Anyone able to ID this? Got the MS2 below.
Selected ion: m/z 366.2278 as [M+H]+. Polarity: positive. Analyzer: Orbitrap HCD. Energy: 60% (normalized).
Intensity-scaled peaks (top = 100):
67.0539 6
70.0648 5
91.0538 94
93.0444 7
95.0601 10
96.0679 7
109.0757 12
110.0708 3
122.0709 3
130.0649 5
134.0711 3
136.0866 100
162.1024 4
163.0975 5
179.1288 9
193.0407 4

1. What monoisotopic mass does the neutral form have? 365.2216
2. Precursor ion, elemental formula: C21H28N5O+
3. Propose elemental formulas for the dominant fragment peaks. 136.0866 C7H10N3+, 109.0757 C6H9N2+, 91.0538 C7H7+
4. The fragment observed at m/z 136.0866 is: C7H10N3+
5. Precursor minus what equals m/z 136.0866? C14H18N2O
6. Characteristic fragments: 91.0538 = benzyl/tropylium
7. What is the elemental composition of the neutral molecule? C21H27N5O
8. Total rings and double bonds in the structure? 11
9. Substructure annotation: aniline nitrogen, urea, benzene ring, piperazine
10. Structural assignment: c1cccc(C(CCC=C)NC(=O)N2CCN(c3nccnc3C)CC2)c1
